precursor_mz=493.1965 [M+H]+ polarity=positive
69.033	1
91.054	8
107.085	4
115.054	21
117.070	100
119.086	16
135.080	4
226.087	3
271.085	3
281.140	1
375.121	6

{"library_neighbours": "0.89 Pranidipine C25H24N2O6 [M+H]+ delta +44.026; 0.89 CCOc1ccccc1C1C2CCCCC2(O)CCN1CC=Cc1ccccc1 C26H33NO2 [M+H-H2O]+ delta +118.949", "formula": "C27H28N2O7", "fragments": "119.086 C9H11+; 117.070 C9H9+; 115.054 C9H7+", "smiles": "COCCOC(=O)C1=C(C)NC(C)=C(C(=O)OCC=Cc2ccccc2)C1c1cccc([N+](=O)[O-])c1", "name": "cilnidipine", "instrument": "Orbitrap ID-X", "collision_energy": "merged NCE 15/20/60"}
